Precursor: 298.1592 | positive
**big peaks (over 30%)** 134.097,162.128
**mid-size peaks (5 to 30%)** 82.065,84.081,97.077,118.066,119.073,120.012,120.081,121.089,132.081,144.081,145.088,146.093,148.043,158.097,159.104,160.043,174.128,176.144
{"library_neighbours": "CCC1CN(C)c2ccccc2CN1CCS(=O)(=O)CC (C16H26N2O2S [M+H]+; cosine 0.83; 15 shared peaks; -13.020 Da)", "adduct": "[M+H]+", "candidate_formulas": "C14H23N3O2S (+2.8 ppm), C9H24ClN7S (+5.7 ppm), C11H21F2N3O4 (+6.4 ppm); 20 CHNOPSFCl formulas within 10 ppm", "formula": "C14H23N3O2S", "fragments": "162.128 C11H16N+, 159.104 C11H13N+, 158.097 C11H12N+, 148.043 C5H10NO2S+, 145.088 C10H11N+, 144.081 C10H10N+, 134.097 C9H12N+, 120.081 C8H10N+", "smiles": "CCC1CN(C)c2ccccc2CN1CCS(N)(=O)=O", "instrument": "Bruker timsTOF Pro 2", "collision_energy": "40 eV", "ccs": "164.3"}
